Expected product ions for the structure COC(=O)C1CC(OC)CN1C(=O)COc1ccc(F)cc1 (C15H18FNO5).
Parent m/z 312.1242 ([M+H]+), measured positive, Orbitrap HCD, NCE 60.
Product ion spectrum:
mass_to_charge: [125.040, 97.045, 68.050, 100.076, 80.050, 113.040, 45.034, 82.065, 86.060, 95.049, 144.102, 113.084, 83.073, 114.092, 112.076, 192.083, 105.034, 149.040]
int: [100, 72, 27, 22, 21, 15, 11, 6, 6, 6, 5, 4, 4, 4, 3, 3, 3, 3]
